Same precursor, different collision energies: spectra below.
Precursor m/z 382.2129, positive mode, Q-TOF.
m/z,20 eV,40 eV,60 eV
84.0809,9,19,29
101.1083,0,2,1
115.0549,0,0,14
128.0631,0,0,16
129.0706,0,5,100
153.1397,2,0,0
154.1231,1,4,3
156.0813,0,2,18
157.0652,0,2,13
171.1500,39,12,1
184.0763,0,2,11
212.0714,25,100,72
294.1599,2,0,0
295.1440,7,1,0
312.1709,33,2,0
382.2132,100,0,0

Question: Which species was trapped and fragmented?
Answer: [M+H]+
Question: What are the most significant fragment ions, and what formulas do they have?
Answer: 312.1709 C18H22N3O2+; 212.0714 C13H10NO2+; 184.0763 C12H10NO+; 171.1500 C9H19N2O+; 156.0813 C11H10N+; 84.0809 C5H10N+
Question: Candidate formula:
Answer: C22H27N3O3
Question: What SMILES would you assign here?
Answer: CCCC(=O)NC1CCCN(C(=O)c2cc(-c3ccccc3)c(C)[nH]c2=O)C1
